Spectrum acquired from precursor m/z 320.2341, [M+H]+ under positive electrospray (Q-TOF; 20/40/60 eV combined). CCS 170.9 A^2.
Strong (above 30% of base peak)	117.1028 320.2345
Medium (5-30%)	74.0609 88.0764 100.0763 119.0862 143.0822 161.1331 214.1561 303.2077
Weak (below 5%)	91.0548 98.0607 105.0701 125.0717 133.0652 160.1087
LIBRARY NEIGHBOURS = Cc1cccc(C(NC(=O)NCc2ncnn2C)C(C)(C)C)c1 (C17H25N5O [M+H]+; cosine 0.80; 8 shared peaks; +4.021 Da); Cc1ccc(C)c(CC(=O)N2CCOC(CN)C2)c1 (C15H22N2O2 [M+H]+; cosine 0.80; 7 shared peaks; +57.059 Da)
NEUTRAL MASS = 319.2260
CANDIDATE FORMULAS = C11H29N9S (+0.5 ppm), C18H29N3O2 (+2.7 ppm), C17H34ClNO2 (-3.1 ppm), C13H30ClN7 (+5.3 ppm), C13H27F2N7 (-8.7 ppm); 10 CHNOPSFCl formulas within 10 ppm
FORMULA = C18H29N3O2
FRAGMENTS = 303.2077 C18H27N2O2+, 143.0822 C6H11N2O2+, 117.1028 C5H13N2O+, 100.0763 C5H10NO+, 74.0609 C3H8NO+
SMILES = Cc1ccc(C(C)(C)CNC(=O)N2CCOC(CN)C2)c(C)c1
